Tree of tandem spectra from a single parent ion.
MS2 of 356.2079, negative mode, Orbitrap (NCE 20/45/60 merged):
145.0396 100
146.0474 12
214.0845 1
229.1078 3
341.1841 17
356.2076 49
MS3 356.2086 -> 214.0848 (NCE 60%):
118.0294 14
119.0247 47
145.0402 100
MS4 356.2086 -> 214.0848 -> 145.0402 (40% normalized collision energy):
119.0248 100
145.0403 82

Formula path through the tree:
C19H26N5O2- -(C8H16NO)-> C11H10N4O- -(C3H5N2)-> C8H5N2O-
PRECURSOR_TYPE: [M-H]-. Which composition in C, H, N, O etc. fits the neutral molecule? C19H27N5O2. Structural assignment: COc1ccc2nc(CN3CCN(CC(=O)N4CCCC4)CC3)[nH]c2c1.
